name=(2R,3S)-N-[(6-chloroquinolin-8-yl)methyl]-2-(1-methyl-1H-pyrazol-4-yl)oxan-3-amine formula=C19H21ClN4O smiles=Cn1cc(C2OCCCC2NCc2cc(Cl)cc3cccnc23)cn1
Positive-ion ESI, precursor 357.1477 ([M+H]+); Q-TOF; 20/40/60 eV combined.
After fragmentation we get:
Product m/z	Abundance (%)
165.103	100
95.061	49
193.054	17
176.027	15
137.072	14
109.077	9
357.148	8
141.058	6
83.061	3
123.056	3
